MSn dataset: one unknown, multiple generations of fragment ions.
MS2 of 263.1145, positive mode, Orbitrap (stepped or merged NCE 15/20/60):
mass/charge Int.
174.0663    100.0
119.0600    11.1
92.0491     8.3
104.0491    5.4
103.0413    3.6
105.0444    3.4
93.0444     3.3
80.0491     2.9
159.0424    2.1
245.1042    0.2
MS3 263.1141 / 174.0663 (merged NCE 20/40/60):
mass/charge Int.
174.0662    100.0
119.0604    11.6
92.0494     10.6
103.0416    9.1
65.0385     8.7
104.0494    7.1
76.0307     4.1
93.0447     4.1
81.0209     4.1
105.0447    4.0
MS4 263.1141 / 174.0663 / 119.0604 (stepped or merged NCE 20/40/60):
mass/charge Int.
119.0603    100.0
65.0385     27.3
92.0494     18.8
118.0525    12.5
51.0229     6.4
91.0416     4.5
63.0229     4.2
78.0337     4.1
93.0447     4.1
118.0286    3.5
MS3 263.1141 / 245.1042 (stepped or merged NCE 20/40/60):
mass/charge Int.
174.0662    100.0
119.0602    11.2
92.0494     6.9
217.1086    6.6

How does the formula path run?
C12H15N4O3+, minus C3H7NO2 gives C9H8N3O+, minus C2HNO gives C7H7N2+
C12H15N4O3+, minus H2O gives C12H13N4O2+
1. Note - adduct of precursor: [M+H]+
2. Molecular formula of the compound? C12H14N4O3
3. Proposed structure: CC(NC(=O)c1cnn(C)c1-n1cccc1)C(=O)O
4. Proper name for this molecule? (2R)-2-{[1-methyl-5-(1H-pyrrol-1-yl)-1H-pyrazol-4-yl]formamido}propanoic acid
